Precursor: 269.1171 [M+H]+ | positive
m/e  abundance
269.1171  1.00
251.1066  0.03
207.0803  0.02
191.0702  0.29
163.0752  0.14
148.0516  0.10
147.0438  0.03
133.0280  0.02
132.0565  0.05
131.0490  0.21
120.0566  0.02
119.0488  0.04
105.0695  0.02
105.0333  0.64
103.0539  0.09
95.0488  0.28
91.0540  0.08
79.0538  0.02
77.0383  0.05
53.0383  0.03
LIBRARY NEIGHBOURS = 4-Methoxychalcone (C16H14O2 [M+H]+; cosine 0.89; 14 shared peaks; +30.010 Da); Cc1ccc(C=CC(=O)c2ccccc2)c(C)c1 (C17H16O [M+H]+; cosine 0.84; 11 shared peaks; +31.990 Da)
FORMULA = C17H16O3
DIAGNOSTIC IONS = 105.0333 = benzoyl, 91.0540 = benzyl/tropylium, 77.0383 = phenyl
SMILES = c1ccccc1C(=O)C=Cc1ccc(OC)c(OC)c1
NAME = 3,4-Dimethoxychalcone
INSTRUMENT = Orbitrap ID-X
COLLISION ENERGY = stepped or merged NCE 20/30/60
